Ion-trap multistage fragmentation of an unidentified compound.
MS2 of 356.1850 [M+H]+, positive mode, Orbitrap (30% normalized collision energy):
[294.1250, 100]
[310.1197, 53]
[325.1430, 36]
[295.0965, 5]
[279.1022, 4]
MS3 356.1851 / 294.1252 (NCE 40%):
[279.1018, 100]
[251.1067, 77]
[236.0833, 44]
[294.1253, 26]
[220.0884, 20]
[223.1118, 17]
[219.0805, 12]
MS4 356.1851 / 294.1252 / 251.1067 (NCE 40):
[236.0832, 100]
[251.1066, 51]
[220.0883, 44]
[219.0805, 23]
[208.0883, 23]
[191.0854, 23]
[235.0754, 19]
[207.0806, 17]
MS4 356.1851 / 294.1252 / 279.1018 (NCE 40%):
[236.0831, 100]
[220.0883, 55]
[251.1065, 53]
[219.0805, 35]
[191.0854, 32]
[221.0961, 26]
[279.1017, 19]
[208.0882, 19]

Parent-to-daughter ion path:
C21H26NO4+, minus C2H8NO gives C19H18O3+, minus C2H3O gives C17H15O2+
C21H26NO4+, minus C2H8NO gives C19H18O3+, minus CH3 gives C18H15O3+
{"formula": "C21H25NO4", "class": "Aporphines", "smiles": "COc1cc2c(cc1OC)-c1c(OC)c(OC)cc3c1C(C2)N(C)CC3", "name": "Glaucine", "reported_from": "Glaucium flavum, Berberis integerrima, Berberis nummularia, Liriodendron tulipifera and others"}
